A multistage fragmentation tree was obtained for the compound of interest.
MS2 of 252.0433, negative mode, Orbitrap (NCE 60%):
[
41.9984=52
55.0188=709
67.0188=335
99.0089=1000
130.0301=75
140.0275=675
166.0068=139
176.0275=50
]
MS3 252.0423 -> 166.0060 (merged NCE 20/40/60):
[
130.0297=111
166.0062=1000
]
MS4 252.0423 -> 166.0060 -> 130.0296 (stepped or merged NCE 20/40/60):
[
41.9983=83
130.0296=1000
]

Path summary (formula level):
C12H11ClNO3- -(C4H6O2)-> C8H5ClNO- -(ClH)-> C8H4NO-
- Which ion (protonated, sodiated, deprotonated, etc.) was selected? [M-H]-
- So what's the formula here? C12H12ClNO3
- Proposed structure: Cc1ccc(Cl)cc1N1CC(C(=O)O)CC1=O
